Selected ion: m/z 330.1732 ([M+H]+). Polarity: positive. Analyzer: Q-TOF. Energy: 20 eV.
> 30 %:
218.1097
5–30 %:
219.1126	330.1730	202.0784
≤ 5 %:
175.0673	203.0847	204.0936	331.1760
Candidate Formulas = C19H24ClN3 (+0.1 ppm), C17H20FN5O (+2.2 ppm), C16H25ClFN3O (-3.3 ppm), C14H30ClFNO2P (-8.3 ppm); 34 CHNOPSFCl formulas within 10 ppm
Formula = C17H20FN5O
Rdbe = 10
Groups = tertiary amine; aniline nitrogen; nitrile; benzene ring; piperazine; aryl fluoride
Smiles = C(c1noc(C(C)C)n1)N1CCN(c2ccc(C#N)cc2F)CC1
